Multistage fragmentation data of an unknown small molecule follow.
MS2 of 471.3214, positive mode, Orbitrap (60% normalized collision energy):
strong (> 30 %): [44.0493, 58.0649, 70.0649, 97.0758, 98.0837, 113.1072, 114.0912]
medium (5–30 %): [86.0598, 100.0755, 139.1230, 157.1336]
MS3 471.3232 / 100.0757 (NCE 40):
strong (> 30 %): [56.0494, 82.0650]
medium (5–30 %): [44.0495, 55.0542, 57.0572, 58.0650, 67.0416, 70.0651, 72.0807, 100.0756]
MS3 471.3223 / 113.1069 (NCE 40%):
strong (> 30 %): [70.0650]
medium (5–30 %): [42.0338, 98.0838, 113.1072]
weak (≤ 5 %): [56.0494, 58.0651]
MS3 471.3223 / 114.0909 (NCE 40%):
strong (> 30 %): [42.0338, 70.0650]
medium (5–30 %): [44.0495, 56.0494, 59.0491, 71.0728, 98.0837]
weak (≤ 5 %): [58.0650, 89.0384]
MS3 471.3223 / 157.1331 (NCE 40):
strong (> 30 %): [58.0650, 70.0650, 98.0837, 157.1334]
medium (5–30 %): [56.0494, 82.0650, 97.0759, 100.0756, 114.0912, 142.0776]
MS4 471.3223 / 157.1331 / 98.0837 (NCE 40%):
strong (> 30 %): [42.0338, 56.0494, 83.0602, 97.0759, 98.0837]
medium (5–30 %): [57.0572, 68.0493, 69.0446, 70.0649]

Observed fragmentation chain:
C28H43N2O4+, minus C23H33NO3 gives C5H10NO+
C28H43N2O4+, minus C22H30O4 gives C6H13N2+
C28H43N2O4+, minus C22H31NO3 gives C6H12NO+
C28H43N2O4+, minus C20H26O3 gives C8H17N2O+, minus C3H7O gives C5H10N2+
ADDUCT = [M+H]+
FORMULA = C28H42N2O4
SMILES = Cc1cc(C)c(OCC(O)CN2CCN(CC(O)COc3c(C)cc(C)cc3C)CC2)c(C)c1
NAME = 1-{4-[2-hydroxy-3-(mesityloxy)propyl]-1-piperazinyl}-3-(mesityloxy)-2-propanol
